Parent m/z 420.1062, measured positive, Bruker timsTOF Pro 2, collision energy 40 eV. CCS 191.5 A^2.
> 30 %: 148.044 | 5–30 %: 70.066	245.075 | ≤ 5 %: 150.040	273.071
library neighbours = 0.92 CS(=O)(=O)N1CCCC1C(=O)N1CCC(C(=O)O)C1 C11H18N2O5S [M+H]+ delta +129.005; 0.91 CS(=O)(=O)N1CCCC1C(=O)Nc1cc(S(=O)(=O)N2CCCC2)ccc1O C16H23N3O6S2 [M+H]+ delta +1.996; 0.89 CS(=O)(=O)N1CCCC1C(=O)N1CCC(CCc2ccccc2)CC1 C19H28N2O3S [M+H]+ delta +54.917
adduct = [M+H]+
formula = C16H22FN3O5S2
smiles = CS(=O)(=O)N1CCCC1C(=O)N1CCN(S(=O)(=O)c2ccccc2F)CC1
